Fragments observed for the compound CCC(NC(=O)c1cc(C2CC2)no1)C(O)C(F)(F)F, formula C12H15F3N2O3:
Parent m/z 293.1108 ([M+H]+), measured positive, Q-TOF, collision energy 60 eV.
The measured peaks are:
77.0206; 100.0,
78.0344; 21.2,
80.0146; 8.0,
80.0506; 30.7,
83.0296; 90.6,
98.0216; 8.5 "C2H3F3N+",
103.0360; 35.8 "C5H5F2+",
108.0440; 11.5 "C6H6NO+",
136.0384; 7.3 "C7H6NO2+"
